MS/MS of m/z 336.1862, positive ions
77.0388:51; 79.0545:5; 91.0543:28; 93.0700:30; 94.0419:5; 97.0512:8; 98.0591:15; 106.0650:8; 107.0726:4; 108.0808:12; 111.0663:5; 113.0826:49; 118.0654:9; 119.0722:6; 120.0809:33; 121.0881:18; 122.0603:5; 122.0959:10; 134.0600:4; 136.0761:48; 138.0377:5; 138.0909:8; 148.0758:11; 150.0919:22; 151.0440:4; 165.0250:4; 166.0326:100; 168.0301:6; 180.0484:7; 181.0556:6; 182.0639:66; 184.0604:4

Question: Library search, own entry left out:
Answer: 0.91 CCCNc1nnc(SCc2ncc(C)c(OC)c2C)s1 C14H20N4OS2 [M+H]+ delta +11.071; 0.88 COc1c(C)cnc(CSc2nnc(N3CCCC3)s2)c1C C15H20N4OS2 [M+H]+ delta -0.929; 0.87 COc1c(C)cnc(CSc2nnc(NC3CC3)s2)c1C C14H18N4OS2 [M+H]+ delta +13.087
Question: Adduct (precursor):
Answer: [M+H]+
Question: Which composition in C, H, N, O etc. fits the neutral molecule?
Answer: C16H25N5OS
Question: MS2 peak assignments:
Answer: 182.0639 C9H12NOS+, 166.0326 C8H8NOS+, 136.0761 C8H10NO+, 120.0809 C8H10N+, 113.0826 C4H9N4+
Question: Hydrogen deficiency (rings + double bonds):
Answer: 7
Question: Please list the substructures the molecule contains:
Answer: methoxy, thioether, pyridine
Question: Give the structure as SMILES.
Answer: COc1c(C)cnc(CSc2nnc(N(C)C)n2C(C)C)c1C
Question: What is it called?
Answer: 5-{[(4-methoxy-3,5-dimethylpyridin-2-yl)methyl]sulfanyl}-N,N-dimethyl-4-(propan-2-yl)-4H-1,2,4-triazol-3-amine
Question: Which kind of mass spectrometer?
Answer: Bruker timsTOF Pro 2
Question: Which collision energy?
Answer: 60 eV
Question: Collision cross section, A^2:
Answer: 182.5
